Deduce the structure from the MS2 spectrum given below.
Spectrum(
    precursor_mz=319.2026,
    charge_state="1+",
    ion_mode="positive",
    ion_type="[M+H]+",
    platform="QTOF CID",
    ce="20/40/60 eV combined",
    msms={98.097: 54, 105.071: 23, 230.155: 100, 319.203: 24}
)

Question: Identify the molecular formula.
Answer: C18H26N2O3
Question: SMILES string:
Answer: Cc1ccc(CC(=O)N2CCCC(N(C)CC(=O)O)CC2)cc1
